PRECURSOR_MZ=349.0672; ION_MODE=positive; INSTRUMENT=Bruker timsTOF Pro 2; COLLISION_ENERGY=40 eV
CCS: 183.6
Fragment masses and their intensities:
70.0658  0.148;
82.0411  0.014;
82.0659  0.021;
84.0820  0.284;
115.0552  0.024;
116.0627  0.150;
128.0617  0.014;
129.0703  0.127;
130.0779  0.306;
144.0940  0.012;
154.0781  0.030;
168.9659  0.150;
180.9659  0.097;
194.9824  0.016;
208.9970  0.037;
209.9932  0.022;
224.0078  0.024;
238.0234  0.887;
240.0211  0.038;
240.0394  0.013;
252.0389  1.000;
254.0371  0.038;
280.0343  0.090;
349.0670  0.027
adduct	[M+H]+
formula	C15H17BrN4O
name	1-[4-(3-bromophenyl)piperidin-1-yl]-2-(1H-1,2,3-triazol-1-yl)ethan-1-one
smiles	O=C(Cn1ccnn1)N1CCC(c2cccc(Br)c2)CC1
